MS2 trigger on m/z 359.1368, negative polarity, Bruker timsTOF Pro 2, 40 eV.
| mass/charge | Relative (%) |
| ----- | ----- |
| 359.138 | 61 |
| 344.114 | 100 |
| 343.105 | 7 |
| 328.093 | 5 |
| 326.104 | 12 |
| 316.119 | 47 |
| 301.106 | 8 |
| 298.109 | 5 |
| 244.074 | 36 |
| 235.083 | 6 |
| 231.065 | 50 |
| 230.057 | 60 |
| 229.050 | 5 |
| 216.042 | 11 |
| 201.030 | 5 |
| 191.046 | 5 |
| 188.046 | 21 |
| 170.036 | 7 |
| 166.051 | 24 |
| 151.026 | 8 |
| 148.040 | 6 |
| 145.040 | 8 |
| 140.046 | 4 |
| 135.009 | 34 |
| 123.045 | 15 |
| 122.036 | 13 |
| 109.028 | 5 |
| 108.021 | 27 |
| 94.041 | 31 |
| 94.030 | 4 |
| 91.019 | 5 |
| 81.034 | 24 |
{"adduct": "[M-H]-", "neutral_mass": "360.1434", "candidate_formulas": "C17H20N4O5 (+2.0 ppm), C20H19F3N2O (-2.4 ppm), C16H25ClN2O5 (-3.1 ppm), C13H30FN2O2PS2 (-8.2 ppm); 84 CHNOPSFCl formulas within 10 ppm", "formula": "C17H20N4O5", "fragments": "344.114 C16H16N4O5-; 244.074 C12H10N3O3-; 230.057 C11H8N3O3-; 135.009 C7H3O3-; 94.041 C4H4N3-", "smiles": "COc1ccc(C(=O)Nc2ccn(CC(=O)N3CCOCC3)n2)c(O)c1", "name": "2-hydroxy-4-methoxy-N-{1-[2-(morpholin-4-yl)-2-oxoethyl]-1H-pyrazol-3-yl}benzamide"}
